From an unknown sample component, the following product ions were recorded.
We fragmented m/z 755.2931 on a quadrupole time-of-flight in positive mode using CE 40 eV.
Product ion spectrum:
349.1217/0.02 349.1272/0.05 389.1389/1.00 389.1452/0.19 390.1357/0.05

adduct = [2M+Na]+
precursor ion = C34H40F4N8NaO6+
fragments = 349.1272 C17H18N4NaO3+
formula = C17H20F2N4O3
groups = urea; benzene ring; pyrazole
smiles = Cn1cc(NC(=O)NCC2(c3ccccc3)COCCO2)c(C(F)F)n1
